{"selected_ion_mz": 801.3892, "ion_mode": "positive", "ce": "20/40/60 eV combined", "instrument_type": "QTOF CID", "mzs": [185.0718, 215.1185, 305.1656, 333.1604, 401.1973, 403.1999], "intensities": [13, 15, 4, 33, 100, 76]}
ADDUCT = [2M+H]+
FORMULA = C24H24N4O2
FRAGMENTS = 401.1973 C24H25N4O2+; 333.1604 C21H21N2O2+; 305.1656 C20H21N2O+; 215.1185 C13H15N2O+; 185.0718 C11H9N2O+
SMILES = O=C(c1ccc(Cn2cccn2)cc1)N1CCC(c2nc3cccc(C)c3o2)CC1
